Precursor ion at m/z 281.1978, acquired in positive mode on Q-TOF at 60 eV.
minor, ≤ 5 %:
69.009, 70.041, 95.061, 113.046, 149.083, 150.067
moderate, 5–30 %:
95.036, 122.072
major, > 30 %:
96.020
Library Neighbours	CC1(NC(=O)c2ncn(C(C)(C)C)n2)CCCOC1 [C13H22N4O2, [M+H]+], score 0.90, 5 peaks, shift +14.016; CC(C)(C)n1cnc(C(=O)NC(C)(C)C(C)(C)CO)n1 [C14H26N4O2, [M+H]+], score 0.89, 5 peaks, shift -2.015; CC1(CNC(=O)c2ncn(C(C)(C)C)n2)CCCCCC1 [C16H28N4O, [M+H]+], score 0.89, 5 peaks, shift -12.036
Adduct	[M+H]+
Neutral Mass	280.1899
Formula	C14H24N4O2
Fragments	122.072 C6H8N3+; 96.020 C3H2N3O+; 95.061 C5H7N2+; 95.036 C3H3N4+; 70.041 C2H4N3+
Smiles	CC1COC(C)(C)CN1C(=O)c1ncn(C(C)(C)C)n1
